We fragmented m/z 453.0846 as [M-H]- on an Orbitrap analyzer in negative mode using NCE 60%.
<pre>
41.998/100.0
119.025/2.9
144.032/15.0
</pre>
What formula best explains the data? C19H17F3N4O4S
Can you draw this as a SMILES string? CN(C)S(=O)(=O)c1ccc(-c2nnc(C(=O)NCc3ccc(C(F)(F)F)cc3)o2)cc1
Compound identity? 5-[4-(DIMETHYLSULFAMOYL)PHENYL]-N-{[4-(TRIFLUOROMETHYL)PHENYL]METHYL}-1,3,4-OXADIAZOLE-2-CARBOXAMIDE
